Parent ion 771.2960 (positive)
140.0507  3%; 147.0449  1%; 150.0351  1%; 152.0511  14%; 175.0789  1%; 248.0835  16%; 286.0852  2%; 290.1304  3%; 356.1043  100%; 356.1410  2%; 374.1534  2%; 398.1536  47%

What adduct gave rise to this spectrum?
[2M+H]+
Predicted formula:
C20H20FN3O4
Elucidated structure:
CC(C)Oc1ccc(F)cc1NCc1noc(C2COc3ccccc3O2)n1
Title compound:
N-{[5-(2,3-dihydro-1,4-benzodioxin-2-yl)-1,2,4-oxadiazol-3-yl]methyl}-5-fluoro-2-(propan-2-yloxy)aniline
Which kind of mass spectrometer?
Bruker timsTOF Pro 2
Energy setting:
60 eV
Collision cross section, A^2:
259.9
